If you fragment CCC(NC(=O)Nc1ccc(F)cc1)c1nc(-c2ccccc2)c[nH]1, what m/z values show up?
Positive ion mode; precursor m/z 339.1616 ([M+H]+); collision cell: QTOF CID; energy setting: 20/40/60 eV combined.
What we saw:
MZ=339.1618 | ab=6 | ion=C19H20FN4O+
MZ=228.1133 | ab=4 | ion=C13H14N3O+
MZ=202.1344 | ab=9 | ion=C12H16N3+
MZ=185.1081 | ab=100
MZ=157.0769 | ab=2
MZ=145.0763 | ab=3 | ion=C9H9N2+
MZ=144.0698 | ab=5
MZ=118.0659 | ab=24
MZ=117.0582 | ab=5
MZ=91.0550 | ab=14
